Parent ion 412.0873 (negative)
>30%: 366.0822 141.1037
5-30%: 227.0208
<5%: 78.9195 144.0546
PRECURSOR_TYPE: [M+HCOO]-. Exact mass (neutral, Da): 367.0895. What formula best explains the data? C16H22BrN3O2. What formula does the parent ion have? C17H23BrN3O4-. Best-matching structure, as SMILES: CC(=O)N1CCCN(C(=O)NCc2cc(C)ccc2Br)CC1. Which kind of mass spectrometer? Bruker timsTOF Pro 2. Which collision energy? 20/40 eV combined. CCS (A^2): 188.4.
